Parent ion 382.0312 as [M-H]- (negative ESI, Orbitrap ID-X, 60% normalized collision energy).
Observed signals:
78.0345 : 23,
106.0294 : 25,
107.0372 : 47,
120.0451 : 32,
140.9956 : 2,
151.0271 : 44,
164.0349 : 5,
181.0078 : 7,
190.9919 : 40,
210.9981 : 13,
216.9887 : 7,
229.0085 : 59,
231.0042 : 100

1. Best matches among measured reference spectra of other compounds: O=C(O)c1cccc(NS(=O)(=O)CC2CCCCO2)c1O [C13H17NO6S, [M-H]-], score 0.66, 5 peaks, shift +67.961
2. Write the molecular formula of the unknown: C15H8F7NO3
3. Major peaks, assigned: 231.0042 C8H2F7-, 151.0271 C7H5NO3-, 120.0451 C7H6NO-, 107.0372 C6H5NO-, 106.0294 C6H4NO-
4. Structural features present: carboxylic acid, phenol, aniline nitrogen, benzene ring, trifluoromethyl, aryl fluoride
5. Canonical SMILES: O=C(O)c1cc(NCc2c(F)c(F)c(C(F)(F)F)c(F)c2F)ccc1O
6. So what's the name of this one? Nelonemdaz
